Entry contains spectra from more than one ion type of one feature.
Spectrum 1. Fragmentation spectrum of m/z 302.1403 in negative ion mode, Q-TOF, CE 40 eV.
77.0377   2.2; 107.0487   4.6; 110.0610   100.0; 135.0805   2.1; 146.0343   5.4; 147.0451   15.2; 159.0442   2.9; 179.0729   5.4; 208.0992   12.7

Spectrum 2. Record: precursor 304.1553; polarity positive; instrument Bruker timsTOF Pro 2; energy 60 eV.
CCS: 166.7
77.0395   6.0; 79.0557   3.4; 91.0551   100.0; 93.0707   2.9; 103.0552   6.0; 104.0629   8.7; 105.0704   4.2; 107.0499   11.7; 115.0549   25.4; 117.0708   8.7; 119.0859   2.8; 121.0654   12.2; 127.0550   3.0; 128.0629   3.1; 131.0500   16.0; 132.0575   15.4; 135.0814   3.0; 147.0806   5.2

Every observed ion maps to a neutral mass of 303.1476 from 302.1403 as [M-H]-, 303.1480 from 304.1553 as [M+H]+.
Elemental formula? C17H21NO4
Identify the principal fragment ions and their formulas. from the [M-H]- precursor, 208.0992 C11H14NO3-, 179.0729 C10H11O3-, 147.0451 C9H7O2-, 110.0610 C6H8NO-, 107.0487 C7H7O-
Please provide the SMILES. COc1ccccc1CC(CNC(=O)C1CC=CC1)C(=O)O
